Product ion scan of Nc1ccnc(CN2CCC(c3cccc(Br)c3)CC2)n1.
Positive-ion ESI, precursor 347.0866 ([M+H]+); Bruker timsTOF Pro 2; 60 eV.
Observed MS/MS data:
x=70.0657 y=189 [C4H8N+]
x=96.0563 y=354 [C4H6N3+]
x=102.0470 y=279 [C8H6+]
x=109.0642 y=147 [C5H7N3+]
x=115.0547 y=343 [C9H7+]
x=129.0704 y=809 [C10H9+]
x=130.0780 y=999 [C10H10+]
x=180.9652 y=385 [C8H6Br+]
